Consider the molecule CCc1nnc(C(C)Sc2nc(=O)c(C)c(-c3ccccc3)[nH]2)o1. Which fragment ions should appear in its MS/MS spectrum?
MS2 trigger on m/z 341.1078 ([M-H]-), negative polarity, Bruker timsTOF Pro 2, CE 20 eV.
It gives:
mz = 97.041; 216.036; 217.044; 243.060; 257.076; 268.055; 269.064; 341.108
Abund = 90; 109; 1000; 102; 111; 27; 39; 932
Ion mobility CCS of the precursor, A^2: 189.0
